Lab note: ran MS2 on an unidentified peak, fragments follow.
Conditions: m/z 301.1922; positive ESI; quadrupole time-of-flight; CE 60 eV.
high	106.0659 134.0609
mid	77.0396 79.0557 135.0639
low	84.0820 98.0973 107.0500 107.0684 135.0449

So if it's [M+H]+, the molecule itself is 301.1922 - 1.0073 = 300.1849 Da.
Formula: C18H24N2O2, +3.8 ppm, RDBE 8 (one of 19 candidates at 10 ppm).
How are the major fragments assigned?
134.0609 C8H8NO+, loss of C10H17NO
106.0659 C7H8N+, loss of C11H17NO2
79.0557 C6H7+, loss of C12H18N2O2
77.0396 C6H5+, loss of C12H20N2O2; phenyl
Substructures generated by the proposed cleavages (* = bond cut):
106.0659 *Nc1ccc(*)cc1C
Answer: C18H24N2O2, Cc1cc(C(=O)N2CCCC(C)C2)ccc1NC(=O)C1CC1
